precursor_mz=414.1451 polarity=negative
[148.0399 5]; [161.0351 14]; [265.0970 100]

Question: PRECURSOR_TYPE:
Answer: [M-H]-
Question: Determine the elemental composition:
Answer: C24H21N3O4
Question: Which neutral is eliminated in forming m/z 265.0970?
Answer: C8H7NO2
Question: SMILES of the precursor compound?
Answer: O=C(NO)c1ccc(Cn2c(=O)n(CCc3ccccc3)c(=O)c3ccccc32)cc1
Question: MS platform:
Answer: Orbitrap ID-X
Question: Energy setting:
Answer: NCE 30
